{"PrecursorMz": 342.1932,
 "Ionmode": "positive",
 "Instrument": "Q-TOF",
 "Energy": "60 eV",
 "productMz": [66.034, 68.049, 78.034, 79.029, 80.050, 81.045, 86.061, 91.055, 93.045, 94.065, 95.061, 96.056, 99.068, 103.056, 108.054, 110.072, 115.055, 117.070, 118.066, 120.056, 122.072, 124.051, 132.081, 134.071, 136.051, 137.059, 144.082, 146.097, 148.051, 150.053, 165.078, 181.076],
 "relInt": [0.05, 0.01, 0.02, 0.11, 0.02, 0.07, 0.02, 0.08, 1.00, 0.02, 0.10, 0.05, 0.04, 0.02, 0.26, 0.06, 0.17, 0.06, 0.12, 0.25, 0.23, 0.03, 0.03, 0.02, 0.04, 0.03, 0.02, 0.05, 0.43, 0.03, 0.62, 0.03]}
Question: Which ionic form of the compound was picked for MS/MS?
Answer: [M+H]+
Question: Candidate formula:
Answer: C18H23N5O2
Question: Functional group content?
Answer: amide; tertiary amine; benzene ring; morpholine
Question: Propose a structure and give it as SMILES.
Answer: CN(CC1OCCN(C)C1c1ccccc1)c1ccc(C(N)=O)nn1
